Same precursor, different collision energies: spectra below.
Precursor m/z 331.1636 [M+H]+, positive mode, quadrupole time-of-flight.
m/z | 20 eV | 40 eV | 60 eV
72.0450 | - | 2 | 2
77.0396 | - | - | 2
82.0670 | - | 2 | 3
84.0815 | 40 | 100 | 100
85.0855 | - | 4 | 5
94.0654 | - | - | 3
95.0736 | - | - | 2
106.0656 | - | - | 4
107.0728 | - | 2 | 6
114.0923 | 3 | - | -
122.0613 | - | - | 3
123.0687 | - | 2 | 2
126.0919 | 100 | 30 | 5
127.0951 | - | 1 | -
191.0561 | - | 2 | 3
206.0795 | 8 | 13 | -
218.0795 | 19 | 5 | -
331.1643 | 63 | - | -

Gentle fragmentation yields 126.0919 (C7H12NO+) as the main ion, while stronger fragmentation makes 84.0815 (C5H10N+) the main ion.
fragments	218.0795 C10H11F3NO+, 206.0795 C9H11F3NO+, 126.0919 C7H12NO+, 84.0815 C5H10N+
formula	C16H21F3N2O2
name	1-(4-{[2-methyl-3-(2,2,2-trifluoroethoxy)phenyl]amino}piperidin-1-yl)ethan-1-one
smiles	CC(=O)N1CCC(Nc2cccc(OCC(F)(F)F)c2C)CC1
